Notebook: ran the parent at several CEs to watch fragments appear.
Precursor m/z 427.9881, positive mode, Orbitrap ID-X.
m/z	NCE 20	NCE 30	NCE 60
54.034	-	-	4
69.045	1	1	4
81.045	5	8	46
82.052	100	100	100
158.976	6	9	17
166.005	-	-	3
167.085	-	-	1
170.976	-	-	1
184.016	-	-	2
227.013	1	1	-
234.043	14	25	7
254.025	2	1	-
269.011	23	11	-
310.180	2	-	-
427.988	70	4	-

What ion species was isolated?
[M+H]+
Exercise: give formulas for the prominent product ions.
269.011 C11H9Cl2N3O+, 234.043 C11H9ClN3O+, 158.976 C7H5Cl2+, 82.052 C4H6N2+, 81.045 C4H5N2+
Neutral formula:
C18H13Cl4N3O
Deduced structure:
Clc1ccc(CON=C(Cn2ccnc2)c2ccc(Cl)cc2Cl)c(Cl)c1
Chemical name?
oxiconazole
